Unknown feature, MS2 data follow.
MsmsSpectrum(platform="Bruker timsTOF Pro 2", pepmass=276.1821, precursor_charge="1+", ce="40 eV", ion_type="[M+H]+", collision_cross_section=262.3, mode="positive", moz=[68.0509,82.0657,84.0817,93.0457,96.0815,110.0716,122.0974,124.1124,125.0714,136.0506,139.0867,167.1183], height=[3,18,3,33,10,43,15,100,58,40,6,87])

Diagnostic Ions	84.0817 = tetrahydropyridinium (piperidine type)
Formula	C14H21N5O
Rdbe	7
Smiles	C=CCN1CCC(NC(=O)Nc2ccnc(C)n2)CC1
Name	3-(2-methylpyrimidin-4-yl)-1-[1-(prop-2-en-1-yl)piperidin-4-yl]urea
